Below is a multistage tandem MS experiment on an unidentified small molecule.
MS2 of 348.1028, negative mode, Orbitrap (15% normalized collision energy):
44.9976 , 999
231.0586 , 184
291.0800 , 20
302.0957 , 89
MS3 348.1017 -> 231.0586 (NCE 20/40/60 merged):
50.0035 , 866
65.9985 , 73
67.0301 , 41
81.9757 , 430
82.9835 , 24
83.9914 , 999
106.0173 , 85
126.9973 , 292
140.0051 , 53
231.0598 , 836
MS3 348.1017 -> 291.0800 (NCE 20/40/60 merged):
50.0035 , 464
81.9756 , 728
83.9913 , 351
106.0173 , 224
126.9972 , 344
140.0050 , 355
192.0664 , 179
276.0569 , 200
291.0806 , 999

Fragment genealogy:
C16H18N3O4S- -(C4H7NO3)-> C12H11N2OS-
C16H18N3O4S- -(C2H3NO)-> C14H15N2O3S-
ADDUCT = [M+HCOO]-
FORMULA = C15H17N3O2S
SMILES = CCNC(=O)c1nc(C(=O)NCCc2ccccc2)cs1
NAME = N2-ETHYL-N4-(2-PHENYLETHYL)-1,3-THIAZOLE-2,4-DICARBOXAMIDE
